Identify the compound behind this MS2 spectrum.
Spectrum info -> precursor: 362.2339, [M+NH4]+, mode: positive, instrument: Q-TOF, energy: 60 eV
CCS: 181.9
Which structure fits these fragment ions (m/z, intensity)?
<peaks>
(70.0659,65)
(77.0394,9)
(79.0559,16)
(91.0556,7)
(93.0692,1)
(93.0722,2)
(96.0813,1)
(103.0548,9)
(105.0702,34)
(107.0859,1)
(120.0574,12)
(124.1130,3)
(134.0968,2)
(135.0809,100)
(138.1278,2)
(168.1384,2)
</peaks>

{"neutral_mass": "344.2012", "precursor_ion": "C19H29FN5O+", "formula": "C19H25FN4O", "smiles": "n1(CC2CCCN(C(=O)CCc3ccc(F)cc3)C2)nc(C)nc1C"}
